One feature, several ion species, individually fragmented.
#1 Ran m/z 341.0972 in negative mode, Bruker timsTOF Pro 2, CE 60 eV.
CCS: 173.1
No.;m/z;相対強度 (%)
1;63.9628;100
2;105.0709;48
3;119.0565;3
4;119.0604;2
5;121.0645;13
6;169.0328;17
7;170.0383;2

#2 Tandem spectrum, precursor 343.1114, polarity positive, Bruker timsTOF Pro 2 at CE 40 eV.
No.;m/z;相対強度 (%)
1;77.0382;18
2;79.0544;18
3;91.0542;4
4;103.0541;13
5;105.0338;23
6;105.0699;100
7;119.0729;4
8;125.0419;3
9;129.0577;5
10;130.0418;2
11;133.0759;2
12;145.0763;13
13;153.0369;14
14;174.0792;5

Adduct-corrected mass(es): 342.1045 from 341.0972 as [M-H]-; 342.1041 from 343.1114 as [M+H]+.
Formula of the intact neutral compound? C18H18N2O3S
Determine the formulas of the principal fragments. from the [M-H]- precursor, 169.0328 C8H9O2S-, 105.0709 C8H9-, 63.9628 O2S-
Library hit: 3,4-dimethyl-N-(3-methyl-5-phenyl-1,2-oxazol-4-yl)benzene-1-sulfonamide
Canonical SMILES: c1ccccc1-c1onc(C)c1NS(=O)(=O)c1ccc(C)c(C)c1
